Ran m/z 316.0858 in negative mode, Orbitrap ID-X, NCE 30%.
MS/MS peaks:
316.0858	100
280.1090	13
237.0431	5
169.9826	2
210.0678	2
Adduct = [M-H]-
Formula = C16H16ClN3O2
Smiles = CCCC(=O)Nc1ccc(Cl)c(NC(=O)c2ccncc2)c1
